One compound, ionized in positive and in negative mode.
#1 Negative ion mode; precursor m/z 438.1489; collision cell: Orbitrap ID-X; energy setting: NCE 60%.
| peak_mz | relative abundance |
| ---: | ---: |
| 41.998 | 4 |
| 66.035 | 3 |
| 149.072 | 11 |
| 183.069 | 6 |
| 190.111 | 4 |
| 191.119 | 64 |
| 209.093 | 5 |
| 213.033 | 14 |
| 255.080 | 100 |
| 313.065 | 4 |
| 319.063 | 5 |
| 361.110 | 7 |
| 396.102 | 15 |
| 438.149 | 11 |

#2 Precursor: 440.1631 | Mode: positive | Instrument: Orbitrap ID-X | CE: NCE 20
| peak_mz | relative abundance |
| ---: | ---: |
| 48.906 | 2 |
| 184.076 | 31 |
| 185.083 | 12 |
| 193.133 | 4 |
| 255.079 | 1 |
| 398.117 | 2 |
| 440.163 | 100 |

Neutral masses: 439.1562 from 438.1489 as [M-H]-, 439.1558 from 440.1631 as [M+H]+.
Molecular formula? C23H25N3O4S. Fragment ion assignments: from the [M-H]- precursor, 396.102 C20H18N3O4S-, 255.080 C11H15N2O3S-, 213.033 C8H9N2O3S-, 191.119 C11H15N2O-, 149.072 C8H9N2O-. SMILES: CC(C)N1CCCn2cc(S(=O)(=O)Nc3ccc(Oc4ccccc4)cc3)cc2C1=O. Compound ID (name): 1-OXO-N-(4-PHENOXYPHENYL)-2-(PROPAN-2-YL)-1H,2H,3H,4H,5H-PYRROLO[1,2-A][1,4]DIAZEPINE-8-SULFONAMIDE.
